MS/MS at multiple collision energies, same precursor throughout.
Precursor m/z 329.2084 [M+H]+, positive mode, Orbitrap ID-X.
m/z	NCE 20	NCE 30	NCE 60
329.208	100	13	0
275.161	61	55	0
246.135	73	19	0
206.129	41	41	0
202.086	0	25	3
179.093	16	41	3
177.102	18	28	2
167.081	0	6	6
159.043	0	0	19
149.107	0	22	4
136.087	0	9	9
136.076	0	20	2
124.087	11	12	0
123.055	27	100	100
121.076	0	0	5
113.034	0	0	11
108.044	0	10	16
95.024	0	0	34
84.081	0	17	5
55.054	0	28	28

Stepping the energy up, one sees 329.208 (C17H25N6O+) lose its lead to 123.055 (C6H7N2O+).
Question: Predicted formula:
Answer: C17H24N6O
Question: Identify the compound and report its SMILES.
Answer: CCn1nccc1C(=O)N1CCCCC1c1nncn1CC1CC1
Question: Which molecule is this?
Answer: 2-[4-(CYCLOPROPYLMETHYL)-4H-1,2,4-TRIAZOL-3-YL]-1-(1-ETHYL-1H-PYRAZOLE-5-CARBONYL)PIPERIDINE
